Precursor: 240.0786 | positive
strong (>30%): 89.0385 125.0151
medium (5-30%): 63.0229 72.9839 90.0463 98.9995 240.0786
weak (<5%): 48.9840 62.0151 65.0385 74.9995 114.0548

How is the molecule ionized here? [M+H]+. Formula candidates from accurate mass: C12H14ClNO2 (+0.1 ppm), C5H14ClN7S (-2.8 ppm), C8H15FNO4P (-4.0 ppm); 9 CHNOPSFCl formulas within 5 ppm. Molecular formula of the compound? C12H14ClNO2. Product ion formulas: 125.0151 C7H6Cl+; 89.0385 C7H5+; 63.0229 C5H3+. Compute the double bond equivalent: 6. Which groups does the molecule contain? carboxylic acid; tertiary amine; benzene ring; pyrrolidine; aryl chloride. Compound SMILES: O=C(O)C1CCCN1Cc1ccc(Cl)cc1. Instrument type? Orbitrap ID-X, MSn scans merged into one pseudo-MS2. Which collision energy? merged NCE 20/30/40/60.
